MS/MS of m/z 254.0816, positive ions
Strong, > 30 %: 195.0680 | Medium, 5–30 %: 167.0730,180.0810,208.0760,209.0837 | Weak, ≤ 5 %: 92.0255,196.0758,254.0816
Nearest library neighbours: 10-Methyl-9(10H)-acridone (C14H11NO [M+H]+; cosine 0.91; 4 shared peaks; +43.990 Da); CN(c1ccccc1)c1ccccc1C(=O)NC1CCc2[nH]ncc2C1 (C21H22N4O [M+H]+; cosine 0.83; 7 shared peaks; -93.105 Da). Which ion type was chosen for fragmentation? [M+H]+. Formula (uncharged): C15H11NO3. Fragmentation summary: 195.0680 C13H9NO+, 180.0810 C13H10N+, 167.0730 C12H9N+. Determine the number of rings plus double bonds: 11. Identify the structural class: Benzoquinolines. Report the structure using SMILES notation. O=C(O)Cn1c2ccccc2c(=O)c2ccccc21. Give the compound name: Cridanimod. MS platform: Orbitrap ID-X. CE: NCE 60.
